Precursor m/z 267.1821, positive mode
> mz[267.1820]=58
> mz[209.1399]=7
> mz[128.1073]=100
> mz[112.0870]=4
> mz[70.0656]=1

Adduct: [M+H]+
Neutral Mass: 266.1743
Candidate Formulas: C13H22N4O2 (+2.1 ppm), C11H27N2O3P (-4.2 ppm), C12H27ClN2O2 (-4.8 ppm), C8H23ClN8 (+5.3 ppm), C12H26O6 (+7.1 ppm); 6 CHNOPSFCl formulas within 10 ppm
Formula: C13H22N4O2
Fragments: 209.1399 C10H17N4O+, 128.1073 C7H14NO+, 112.0870 C5H10N3+
Smiles: Cc1n[nH]c(C)c1NC(=O)CN1CC(C)OC(C)C1
Instrument: Bruker timsTOF Pro 2
Collision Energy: 20 eV
Ccs: 167.1
